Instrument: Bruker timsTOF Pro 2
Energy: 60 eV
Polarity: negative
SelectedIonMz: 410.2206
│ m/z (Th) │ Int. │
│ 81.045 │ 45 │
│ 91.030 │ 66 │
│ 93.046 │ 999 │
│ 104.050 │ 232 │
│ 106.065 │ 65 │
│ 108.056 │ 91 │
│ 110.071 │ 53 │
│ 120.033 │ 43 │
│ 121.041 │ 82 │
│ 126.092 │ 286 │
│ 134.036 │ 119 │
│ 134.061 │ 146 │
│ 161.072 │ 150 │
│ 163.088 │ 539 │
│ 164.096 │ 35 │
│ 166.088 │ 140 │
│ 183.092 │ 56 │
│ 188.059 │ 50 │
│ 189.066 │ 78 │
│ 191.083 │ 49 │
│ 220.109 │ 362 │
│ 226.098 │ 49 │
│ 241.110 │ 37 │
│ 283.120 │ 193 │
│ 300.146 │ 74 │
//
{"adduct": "[M-H]-", "formula": "C22H29N5O3", "fragments": "283.120 C15H15N4O2-, 220.109 C11H14N3O2-, 163.088 C9H11N2O-, 161.072 C9H9N2O-, 134.061 C8H8NO-, 126.092 C7H12NO-, 104.050 C7H6N-, 93.046 C5H5N2-", "groups": "amide; benzene ring; imidazole", "smiles": "CNC(=O)c1cccc(CNC(=O)C(Cc2c[nH]cn2)NC(=O)C2CCCCC2)c1"}
